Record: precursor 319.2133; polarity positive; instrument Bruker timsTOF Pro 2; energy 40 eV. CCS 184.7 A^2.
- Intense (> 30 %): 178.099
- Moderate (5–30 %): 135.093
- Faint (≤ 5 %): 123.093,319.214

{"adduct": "[M+H]+", "neutral_mass": "318.2056", "candidate_formulas": "C17H26N4O2 (+1.4 ppm), C16H30O6 (+5.6 ppm), C14H30N4O2S (-9.2 ppm), C17H31FO2S (+9.9 ppm), C12H24F2N8 (-10.0 ppm); 15 CHNOPSFCl formulas within 10 ppm", "formula": "C17H26N4O2", "smiles": "c1nc2n(c1CNC(=O)N1CCC3(CCOCC3)C1)CCCC2"}
